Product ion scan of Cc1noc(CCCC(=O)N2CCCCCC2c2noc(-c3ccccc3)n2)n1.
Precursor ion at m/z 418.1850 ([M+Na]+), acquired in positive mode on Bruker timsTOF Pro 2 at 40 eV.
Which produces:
```
97.029;3,
98.097;45 "C6H12N+",
125.072;12 "C6H9N2O+",
153.067;100 "C7H9N2O2+",
272.137;3 "C13H19N3NaO2+",
418.182;4 "C21H25N5NaO3+"
```
Ion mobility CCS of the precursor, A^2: 194.4
